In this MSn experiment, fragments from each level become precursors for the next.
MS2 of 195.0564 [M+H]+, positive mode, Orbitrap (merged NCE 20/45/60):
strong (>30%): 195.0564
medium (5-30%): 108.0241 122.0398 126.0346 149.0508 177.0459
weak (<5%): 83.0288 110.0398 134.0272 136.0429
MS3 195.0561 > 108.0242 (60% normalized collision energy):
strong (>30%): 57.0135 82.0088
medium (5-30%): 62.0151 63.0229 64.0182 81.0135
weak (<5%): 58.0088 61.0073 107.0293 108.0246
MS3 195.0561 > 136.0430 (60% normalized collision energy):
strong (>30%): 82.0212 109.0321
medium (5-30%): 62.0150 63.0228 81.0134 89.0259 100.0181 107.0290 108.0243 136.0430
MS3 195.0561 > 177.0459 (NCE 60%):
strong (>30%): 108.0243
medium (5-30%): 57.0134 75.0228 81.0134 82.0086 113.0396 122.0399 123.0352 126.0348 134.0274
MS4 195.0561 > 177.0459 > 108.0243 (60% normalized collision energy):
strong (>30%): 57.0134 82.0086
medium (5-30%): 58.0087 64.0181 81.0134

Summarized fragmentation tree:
C9H8FN2O2+ -(C2H3O2)-> C7H5FN2+
C9H8FN2O2+ -(H2O)-> C9H6FN2O+
{"formula": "C9H7FN2O2", "smiles": "Cn1ncc2ccc(F)c(C(=O)O)c21"}
